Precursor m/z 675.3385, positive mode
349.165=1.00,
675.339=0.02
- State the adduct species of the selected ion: [2M+Na]+
- Neutral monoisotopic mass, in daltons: 326.1743
- Molecular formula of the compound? C18H22N4O2
- Which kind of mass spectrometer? Bruker timsTOF Pro 2
- CE: 20/40/60 eV combined
- Collision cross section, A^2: 263.9
